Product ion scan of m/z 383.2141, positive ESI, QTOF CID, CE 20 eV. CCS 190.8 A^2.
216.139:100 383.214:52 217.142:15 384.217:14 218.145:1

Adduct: [M+H]+
Candidate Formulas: C13H28F2N8OS (-1.7 ppm), C15H29ClF2N6O (+2.3 ppm), C23H27FN2O2 (+3.1 ppm), C19H36Cl2O3 (+7.0 ppm); 53 CHNOPSFCl formulas within 10 ppm
Formula: C23H27FN2O2
Groups: amide; aniline nitrogen; benzene ring; aryl fluoride
Smiles: CC(C(=O)NCCc1ccc(F)cc1)N1CC2(CCOCC2)c2ccccc21
